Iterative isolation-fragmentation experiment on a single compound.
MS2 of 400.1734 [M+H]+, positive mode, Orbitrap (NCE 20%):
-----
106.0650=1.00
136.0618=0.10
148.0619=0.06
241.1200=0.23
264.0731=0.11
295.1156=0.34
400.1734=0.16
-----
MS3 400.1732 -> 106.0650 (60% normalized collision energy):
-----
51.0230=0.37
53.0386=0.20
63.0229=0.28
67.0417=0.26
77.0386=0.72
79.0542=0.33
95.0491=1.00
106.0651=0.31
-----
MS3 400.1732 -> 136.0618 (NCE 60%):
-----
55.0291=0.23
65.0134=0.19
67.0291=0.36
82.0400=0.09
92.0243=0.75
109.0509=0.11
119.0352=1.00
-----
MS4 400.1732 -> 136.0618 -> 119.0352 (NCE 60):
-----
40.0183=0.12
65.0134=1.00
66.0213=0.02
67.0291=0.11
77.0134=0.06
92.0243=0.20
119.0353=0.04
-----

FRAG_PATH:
C18H22N7O4+ -(C11H14N6O4)-> C7H8N+
C18H22N7O4+ -(C13H16N2O4)-> C5H6N5+ -(H3N)-> C5H3N4+
{"formula": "C18H21N7O4", "smiles": "c1(CNc2ncnc3c2ncn3C2OC(C(=O)NC)C(O)C2O)ccc(N)cc1", "name": "Ab-meca"}
